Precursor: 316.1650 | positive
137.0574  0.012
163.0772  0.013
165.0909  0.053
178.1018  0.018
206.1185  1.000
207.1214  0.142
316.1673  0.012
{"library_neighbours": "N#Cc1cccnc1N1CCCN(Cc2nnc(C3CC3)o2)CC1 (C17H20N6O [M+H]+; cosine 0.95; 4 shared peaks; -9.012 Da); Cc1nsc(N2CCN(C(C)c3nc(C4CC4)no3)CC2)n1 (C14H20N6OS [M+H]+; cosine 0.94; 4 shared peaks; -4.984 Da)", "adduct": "[M+H]+", "neutral_mass": "315.1583", "formula": "C17H21N3O3", "groups": "methoxy; tertiary amine; benzene ring", "smiles": "COc1ccc2c(c1)OCCN(C(C)c1nc(C3CC3)no1)C2", "instrument": "Bruker timsTOF Pro 2", "collision_energy": "20 eV", "ccs": "175.9"}
